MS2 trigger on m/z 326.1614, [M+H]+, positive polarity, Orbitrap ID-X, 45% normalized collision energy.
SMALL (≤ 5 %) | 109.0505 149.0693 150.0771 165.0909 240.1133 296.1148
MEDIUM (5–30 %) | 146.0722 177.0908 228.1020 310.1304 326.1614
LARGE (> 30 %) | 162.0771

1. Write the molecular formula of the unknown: C17H19N5O2
2. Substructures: methoxy; aniline nitrogen; benzene ring; pyrimidine
3. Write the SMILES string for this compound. COc1cc2c(cc1OC)CN(c1cc(C)nc3ncnn13)CC2
